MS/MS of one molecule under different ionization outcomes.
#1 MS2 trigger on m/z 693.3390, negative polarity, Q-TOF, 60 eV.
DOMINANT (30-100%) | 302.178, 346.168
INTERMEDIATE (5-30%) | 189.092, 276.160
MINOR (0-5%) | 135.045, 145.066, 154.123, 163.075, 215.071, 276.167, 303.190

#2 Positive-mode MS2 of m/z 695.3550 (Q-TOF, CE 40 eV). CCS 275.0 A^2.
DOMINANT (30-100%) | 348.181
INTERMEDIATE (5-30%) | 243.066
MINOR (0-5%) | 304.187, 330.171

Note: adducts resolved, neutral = 347.1731 from 693.3390 as [2M-H]-, 347.1739 from 695.3550 as [2M+H]+.
{"formula": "C19H25NO5", "fragments": "from the [2M+H]+ precursor, 348.181 C19H26NO5+; 330.171 C19H24NO4+; 243.066 C14H11O4+", "smiles": "CC(C)(C)CN1C(=O)CCC(C(=O)O)C1c1cccc2c1OCCO2"}
